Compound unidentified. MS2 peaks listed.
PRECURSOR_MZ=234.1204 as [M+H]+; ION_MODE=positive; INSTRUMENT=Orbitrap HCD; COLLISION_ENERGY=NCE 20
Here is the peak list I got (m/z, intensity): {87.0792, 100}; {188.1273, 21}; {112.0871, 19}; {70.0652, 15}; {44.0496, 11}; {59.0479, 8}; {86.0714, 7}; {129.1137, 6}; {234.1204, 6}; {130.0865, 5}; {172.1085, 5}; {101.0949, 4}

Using [M+H]+, the arithmetic 234.1204 - 1.0073 gives 233.1131 Da for M.
3 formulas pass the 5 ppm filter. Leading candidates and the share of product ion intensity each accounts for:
C8H11N9 -2.7 ppm, 81%
C7H15N5O4 +3.1 ppm, 100%
C10H14F3N3 -3.7 ppm, 81%
The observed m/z 188.1273 matches C7H16N4O2+, which is contained in C7H15N5O4 and absent from C8H11N9.
Preferred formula C7H15N5O4 -- +3.1 ppm, RDBE 3, strongest fragment support.
Diagnostic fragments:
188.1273 C7H16N4O2+, loss of a nitro radical (NO2)
130.0865 C6H12NO2+, loss of CH4N4O2
129.1137 C5H13N4+, loss of C2H3NO4
112.0871 C5H10N3+, loss of C2H6N2O4
87.0792 C3H9N3+, loss of C4H7N2O4
86.0714 C3H8N3+, loss of C4H8N2O4
70.0652 C4H8N+, loss of C3H8N4O4
59.0479 CH5N3+, loss of C6H11N2O4
44.0496 C2H6N+, loss of C5H10N4O4
Observed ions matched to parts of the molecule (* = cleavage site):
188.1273 *NC(N)=NCCCC(N)C(=O)OC
130.0865 *CCCC(N)C(=O)OC
129.1137 *NC(N)=NCCCC(*)N
112.0871 *C(N)=NCCCC(*)N
The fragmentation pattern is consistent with COC(=O)C(N)CCCN=C(N)N[N+](=O)[O-], formula C7H15N5O4.
